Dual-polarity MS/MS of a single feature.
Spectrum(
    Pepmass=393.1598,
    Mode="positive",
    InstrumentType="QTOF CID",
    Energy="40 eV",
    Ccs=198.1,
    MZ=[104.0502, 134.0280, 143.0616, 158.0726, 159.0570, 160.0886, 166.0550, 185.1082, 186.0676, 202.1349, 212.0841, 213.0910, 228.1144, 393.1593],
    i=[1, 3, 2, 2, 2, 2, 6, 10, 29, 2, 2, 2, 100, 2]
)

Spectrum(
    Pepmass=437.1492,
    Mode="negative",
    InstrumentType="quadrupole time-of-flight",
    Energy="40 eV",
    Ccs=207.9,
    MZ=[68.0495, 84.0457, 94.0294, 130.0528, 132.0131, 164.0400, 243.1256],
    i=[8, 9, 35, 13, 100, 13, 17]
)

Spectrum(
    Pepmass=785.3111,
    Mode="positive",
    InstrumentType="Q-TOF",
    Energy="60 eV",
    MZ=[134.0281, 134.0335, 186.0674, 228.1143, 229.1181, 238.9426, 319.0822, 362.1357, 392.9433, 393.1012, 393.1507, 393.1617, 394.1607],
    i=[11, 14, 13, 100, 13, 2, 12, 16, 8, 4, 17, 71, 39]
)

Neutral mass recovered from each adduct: 392.1525 from 393.1598 as [M+H]+, 392.1510 from 437.1492 as [M+HCOO]-, 392.1519 from 785.3111 as [2M+H]+.
1. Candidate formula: C18H24N4O4S
2. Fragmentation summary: from the [M+H]+ precursor, 228.1144 C13H14N3O+; 186.0676 C10H8N3O+; 185.1082 C12H13N2+; 166.0550 C5H12NO3S+
3. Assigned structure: COC1CS(=O)(=O)CC1NC(=O)Nc1cnn(-c2ccccc2)c1C(C)C
